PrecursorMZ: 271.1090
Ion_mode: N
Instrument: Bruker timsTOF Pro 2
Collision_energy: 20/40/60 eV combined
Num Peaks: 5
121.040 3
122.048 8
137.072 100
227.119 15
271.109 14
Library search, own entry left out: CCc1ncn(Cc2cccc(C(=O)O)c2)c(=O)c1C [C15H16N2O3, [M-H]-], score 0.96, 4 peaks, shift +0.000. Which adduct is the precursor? [M-H]-. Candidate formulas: C7H18ClFN6O2 (-0.4 ppm), C15H16N2O3 (+0.7 ppm), C9H22Cl2N4O (-2.9 ppm), C8H21FN4OS2 (+8.1 ppm), C13H13FN6 (-8.4 ppm); 28 CHNOPSFCl formulas within 10 ppm. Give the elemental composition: C15H16N2O3. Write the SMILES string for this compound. O=c1cc(C(C)C)ncn1Cc1ccc(C(=O)O)cc1.
